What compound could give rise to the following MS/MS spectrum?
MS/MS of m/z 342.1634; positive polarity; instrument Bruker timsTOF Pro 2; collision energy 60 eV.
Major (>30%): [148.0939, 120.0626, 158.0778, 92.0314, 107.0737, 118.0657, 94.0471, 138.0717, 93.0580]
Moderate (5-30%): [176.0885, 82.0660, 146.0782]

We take [M+H]+, so the intact neutral weighs 342.1634 - 1.0073 = 341.1561 Da.
10 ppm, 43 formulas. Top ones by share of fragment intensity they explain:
C16H21F2N3O3 +3.0 ppm, 100%
C14H18F3N7 -4.3 ppm, 100%
C21H21F2NO -8.8 ppm, 100%
Product-ion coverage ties C16H21F2N3O3 with C14H18F3N7; formula assigned as C16H21F2N3O3 (+3.0 ppm, RDBE 7).
With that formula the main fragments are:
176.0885 C8H12F2NO+, loss of C8H10N2O2
158.0778 C8H10F2N+, loss of C8H12N2O3
148.0939 C7H12F2N+, loss of C9H10N2O3
138.0717 C8H9FN+, loss of C8H13FN2O3
120.0626 C5H8F2N+, loss of C11H14N2O3
94.0471 C3H6F2N+, loss of C13H16N2O3
92.0314 C3H4F2N+, loss of C13H18N2O3
Verdict: C(Oc1cccc(NC(=O)C2CCN(CC(F)F)CC2)c1)C(N)=O (formula C16H21F2N3O3).
